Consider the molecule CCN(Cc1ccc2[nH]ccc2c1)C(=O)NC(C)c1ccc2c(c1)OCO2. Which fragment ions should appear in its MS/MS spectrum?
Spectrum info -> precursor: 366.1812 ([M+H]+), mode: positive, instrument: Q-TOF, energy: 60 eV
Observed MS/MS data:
- High: 91.0548 [C7H7+], 119.0497 [C8H7O+], 130.0659 [C9H8N+], 149.0605 [C9H9O2+]
- Mid: 103.0546 [C8H7+]
- Low: 77.0393 [C6H5+]
